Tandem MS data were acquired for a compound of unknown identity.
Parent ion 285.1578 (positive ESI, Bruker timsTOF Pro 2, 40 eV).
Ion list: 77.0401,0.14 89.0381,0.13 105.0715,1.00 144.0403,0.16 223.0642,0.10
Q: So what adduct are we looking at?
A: [M+Na]+
Q: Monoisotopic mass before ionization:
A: 262.1681
Q: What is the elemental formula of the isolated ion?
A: C15H22N2NaO2+
Q: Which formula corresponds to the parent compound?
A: C15H22N2O2
Q: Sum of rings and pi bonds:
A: 6
Q: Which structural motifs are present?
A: amide; benzene ring
Q: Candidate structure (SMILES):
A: CCCCc1ccc(CC(=O)NC(C)C(N)=O)cc1
